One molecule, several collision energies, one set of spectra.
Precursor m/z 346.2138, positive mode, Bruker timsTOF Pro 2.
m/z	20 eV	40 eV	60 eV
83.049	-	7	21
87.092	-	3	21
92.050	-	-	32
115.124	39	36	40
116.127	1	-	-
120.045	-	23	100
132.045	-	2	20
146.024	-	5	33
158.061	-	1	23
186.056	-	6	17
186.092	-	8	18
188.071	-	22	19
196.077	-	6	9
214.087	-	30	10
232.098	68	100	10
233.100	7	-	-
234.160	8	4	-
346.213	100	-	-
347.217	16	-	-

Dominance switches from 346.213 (C19H28N3O3+) to 120.045 (C7H6NO+) across the collision energy range.
{"adduct": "[M+H]+", "fragments": "232.098 C13H14NO3+; 214.087 C13H12NO2+; 188.071 C11H10NO2+; 186.092 C12H12NO+; 186.056 C11H8NO2+; 158.061 C10H8NO+; 146.024 C8H4NO2+; 132.045 C8H6NO+", "formula": "C19H27N3O3", "smiles": "CN1CCCN(C(=O)c2ccccc2NC(=O)C2CCOCC2)CC1"}
